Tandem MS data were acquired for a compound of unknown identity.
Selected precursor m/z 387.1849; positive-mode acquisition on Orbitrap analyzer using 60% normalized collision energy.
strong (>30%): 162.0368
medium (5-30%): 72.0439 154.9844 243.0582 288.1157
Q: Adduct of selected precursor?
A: [M+H]+
Q: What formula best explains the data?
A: C20H26N4O2S
Q: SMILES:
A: COCCCNc1c(-c2cccc(C)c2)nc2sc(C(=O)N(C)C)c(C)n12
Q: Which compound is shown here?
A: 5-[(3-METHOXYPROPYL)AMINO]-N,N,3-TRIMETHYL-6-(3-METHYLPHENYL)IMIDAZO[2,1-B][1,3]THIAZOLE-2-CARBOXAMIDE
